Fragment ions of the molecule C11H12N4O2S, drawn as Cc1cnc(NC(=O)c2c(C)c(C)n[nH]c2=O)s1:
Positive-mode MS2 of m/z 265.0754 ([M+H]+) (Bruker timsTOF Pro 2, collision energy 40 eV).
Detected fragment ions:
# s, > 30 %
95.0494	115.0329	151.0510
# m, 5–30 %
73.0107	77.0389	88.0216	123.0560
# w, ≤ 5 %
65.0385	67.0543	80.0496	247.0649
Collision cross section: 153.5
